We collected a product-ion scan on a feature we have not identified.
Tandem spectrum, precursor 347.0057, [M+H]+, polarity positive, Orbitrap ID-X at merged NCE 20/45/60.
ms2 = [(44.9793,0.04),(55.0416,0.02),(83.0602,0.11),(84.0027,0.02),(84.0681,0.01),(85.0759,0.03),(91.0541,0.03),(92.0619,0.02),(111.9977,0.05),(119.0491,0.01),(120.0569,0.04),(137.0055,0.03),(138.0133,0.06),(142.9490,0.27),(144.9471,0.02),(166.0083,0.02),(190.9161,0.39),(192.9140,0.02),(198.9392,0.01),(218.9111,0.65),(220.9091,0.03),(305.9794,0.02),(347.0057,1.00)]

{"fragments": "218.9111 C6H4BrO2S+, 190.9161 C5H4BrOS+, 142.9490 C5H4Br+", "formula": "C12H15BrN2O3S", "groups": "sulfonamide, benzene ring, aryl bromide", "name": "1-[(5-bromo-2-ethoxyphenyl)sulfonyl]-2-methyl-4,5-dihydro-1H-imidazole", "smiles": "CCOc1ccc(Br)cc1S(=O)(=O)N1CCN=C1C"}
